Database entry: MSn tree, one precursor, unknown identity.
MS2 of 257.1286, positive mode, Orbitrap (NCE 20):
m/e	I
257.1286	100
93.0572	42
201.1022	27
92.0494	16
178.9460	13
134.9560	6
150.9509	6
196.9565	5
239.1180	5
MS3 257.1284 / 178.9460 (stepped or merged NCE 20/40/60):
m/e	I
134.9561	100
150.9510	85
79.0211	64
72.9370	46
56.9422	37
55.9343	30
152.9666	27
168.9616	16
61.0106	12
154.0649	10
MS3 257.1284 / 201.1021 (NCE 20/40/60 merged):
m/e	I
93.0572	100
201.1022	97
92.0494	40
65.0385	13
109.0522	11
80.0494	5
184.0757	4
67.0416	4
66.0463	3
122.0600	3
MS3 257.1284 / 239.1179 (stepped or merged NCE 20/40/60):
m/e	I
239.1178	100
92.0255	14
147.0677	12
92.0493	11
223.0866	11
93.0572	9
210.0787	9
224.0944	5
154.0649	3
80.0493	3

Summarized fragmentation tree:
C15H17N2O2+, minus C3H4O gives C12H13N2O+
C15H17N2O2+, minus H2O gives C15H15N2O+
Q: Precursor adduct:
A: [M+H]+
Q: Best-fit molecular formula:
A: C15H16N2O2
Q: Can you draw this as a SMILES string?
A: CCC(=O)Nc1cccc(OCc2cccnc2)c1
